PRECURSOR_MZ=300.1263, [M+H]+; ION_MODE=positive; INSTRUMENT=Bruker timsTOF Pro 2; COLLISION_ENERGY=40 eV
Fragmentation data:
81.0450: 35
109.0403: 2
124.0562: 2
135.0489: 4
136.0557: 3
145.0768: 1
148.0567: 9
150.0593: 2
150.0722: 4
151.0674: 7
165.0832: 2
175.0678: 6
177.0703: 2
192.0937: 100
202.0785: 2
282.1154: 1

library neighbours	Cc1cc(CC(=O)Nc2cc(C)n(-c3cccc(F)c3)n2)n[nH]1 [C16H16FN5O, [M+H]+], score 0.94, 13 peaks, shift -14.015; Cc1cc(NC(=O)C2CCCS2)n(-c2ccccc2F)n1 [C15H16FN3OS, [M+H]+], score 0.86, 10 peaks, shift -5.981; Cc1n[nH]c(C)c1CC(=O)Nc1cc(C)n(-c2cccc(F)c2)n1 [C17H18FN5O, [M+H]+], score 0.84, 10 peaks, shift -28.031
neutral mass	299.1182
formula	C15H14FN5O
smiles	c1(F)cccc(-n2nc(NC(=O)Cc3ccn[nH]3)cc2C)c1
